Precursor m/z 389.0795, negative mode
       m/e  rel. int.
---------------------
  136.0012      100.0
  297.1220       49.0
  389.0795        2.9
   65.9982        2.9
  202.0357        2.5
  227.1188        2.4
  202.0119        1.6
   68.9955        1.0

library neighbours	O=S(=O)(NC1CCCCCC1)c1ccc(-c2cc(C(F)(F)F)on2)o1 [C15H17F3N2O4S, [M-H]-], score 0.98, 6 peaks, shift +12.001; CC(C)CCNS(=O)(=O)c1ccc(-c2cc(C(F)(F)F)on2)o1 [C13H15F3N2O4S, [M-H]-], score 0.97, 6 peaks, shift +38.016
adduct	[M-H]-
formula	C16H17F3N2O4S
fragments	136.0012 C4HF3NO-
groups	sulfonamide; furan; trifluoromethyl
smiles	O=S(=O)(NCCC1=CCCCC1)c1ccc(-c2cc(C(F)(F)F)on2)o1
name	N-[2-(CYCLOHEX-1-EN-1-YL)ETHYL]-5-[5-(TRIFLUOROMETHYL)-1,2-OXAZOL-3-YL]FURAN-2-SULFONAMIDE
instrument	Orbitrap ID-X
collision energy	NCE 30%
